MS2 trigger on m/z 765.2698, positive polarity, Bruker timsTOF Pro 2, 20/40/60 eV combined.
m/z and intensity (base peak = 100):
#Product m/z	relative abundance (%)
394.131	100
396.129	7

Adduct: [2M+Na]+
Formula: C20H22ClN3O2
